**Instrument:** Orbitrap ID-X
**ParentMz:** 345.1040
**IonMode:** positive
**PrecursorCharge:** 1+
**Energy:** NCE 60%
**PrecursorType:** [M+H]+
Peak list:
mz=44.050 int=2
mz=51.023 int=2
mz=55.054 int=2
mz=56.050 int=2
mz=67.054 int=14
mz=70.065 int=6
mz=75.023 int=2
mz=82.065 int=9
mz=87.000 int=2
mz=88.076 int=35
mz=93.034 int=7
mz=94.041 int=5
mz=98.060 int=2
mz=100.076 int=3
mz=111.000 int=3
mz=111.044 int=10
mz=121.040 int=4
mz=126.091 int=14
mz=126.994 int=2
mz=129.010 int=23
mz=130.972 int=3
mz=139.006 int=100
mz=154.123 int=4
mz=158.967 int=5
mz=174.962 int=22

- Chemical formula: C15H21ClN2O3S
- Identify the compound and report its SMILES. c1cccc(S(=O)(=O)NCC2(N3CCOCC3)CCC2)c1Cl
